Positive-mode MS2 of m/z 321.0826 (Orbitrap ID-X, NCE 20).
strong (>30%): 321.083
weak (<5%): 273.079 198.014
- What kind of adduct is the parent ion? [M+H]+
- Neutral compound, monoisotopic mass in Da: 320.0750
- Formulas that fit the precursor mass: C16H17ClN2OS (+1.0 ppm), C12H18FN2O3PS (-2.0 ppm), C10H18F2O7S (+3.7 ppm), C7H18Cl2N6O4 (-4.2 ppm); 38 CHNOPSFCl formulas within 5 ppm
- Which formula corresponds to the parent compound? C16H17ClN2OS
- 2D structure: CSc1nc2c(c(=O)n1-c1cccc(Cl)c1C)CCCC2
